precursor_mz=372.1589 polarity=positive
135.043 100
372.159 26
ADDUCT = [M+H-H2O]+
FORMULA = C24H23NO4
FRAGMENTS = 135.043 C8H7O2+
GROUPS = amide; ketone; methoxy; benzene ring
SMILES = CCC(Oc1cccc(NC(=O)c2cccc(OC)c2)c1)C(=O)c1ccccc1
INSTRUMENT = Orbitrap ID-X
COLLISION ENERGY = NCE 20%
